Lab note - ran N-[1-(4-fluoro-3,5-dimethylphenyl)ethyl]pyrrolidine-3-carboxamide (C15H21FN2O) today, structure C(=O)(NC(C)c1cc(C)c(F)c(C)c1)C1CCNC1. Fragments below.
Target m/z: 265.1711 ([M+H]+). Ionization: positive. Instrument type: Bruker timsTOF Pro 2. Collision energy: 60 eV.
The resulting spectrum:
mz <- c(91.054, 115.055, 116.062, 135.061, 109.045, 123.061, 136.068, 129.070, 103.054, 131.086, 149.077, 151.092, 128.062, 77.039, 134.052, 133.046)
intensity <- c(100, 83, 76, 50, 37, 29, 26, 20, 17, 17, 16, 16, 15, 14, 13, 11)
ion <- c("C7H7+", "C9H7+", "C9H8+", "C9H8F+", "C7H6F+", "C8H8F+", "C9H9F+", "C10H9+", "C8H7+", "C10H11+", "C10H10F+", "C10H12F+", "C10H8+", "C6H5+", "C9H7F+", "C9H6F+")
Ion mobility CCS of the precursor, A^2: 173.3
